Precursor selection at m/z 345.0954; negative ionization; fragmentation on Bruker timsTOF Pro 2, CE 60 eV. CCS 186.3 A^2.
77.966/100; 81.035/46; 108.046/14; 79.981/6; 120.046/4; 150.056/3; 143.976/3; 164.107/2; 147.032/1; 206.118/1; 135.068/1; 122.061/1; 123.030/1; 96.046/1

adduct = [M-H]-
formula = C14H22N2O4S2
smiles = CCC1(CC)CN(C(=O)c2cc(S(N)(=O)=O)oc2C)CCS1
name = 4-(2,2-diethylthiomorpholine-4-carbonyl)-5-methylfuran-2-sulfonamide
